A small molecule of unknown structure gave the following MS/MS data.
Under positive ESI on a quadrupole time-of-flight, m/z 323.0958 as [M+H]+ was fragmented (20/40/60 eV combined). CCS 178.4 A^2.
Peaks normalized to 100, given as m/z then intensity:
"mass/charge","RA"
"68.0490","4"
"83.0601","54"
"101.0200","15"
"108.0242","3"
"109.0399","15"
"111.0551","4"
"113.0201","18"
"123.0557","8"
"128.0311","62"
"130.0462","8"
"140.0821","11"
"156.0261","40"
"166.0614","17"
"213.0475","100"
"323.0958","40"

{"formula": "C14H12F2N4O3", "smiles": "O=C(NCc1nc(C2CC2)no1)C(=O)Nc1cc(F)cc(F)c1"}
